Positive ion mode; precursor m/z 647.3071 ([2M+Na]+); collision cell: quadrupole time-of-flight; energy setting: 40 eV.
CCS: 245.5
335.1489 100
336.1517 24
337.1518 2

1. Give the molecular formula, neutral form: C17H20N4O2
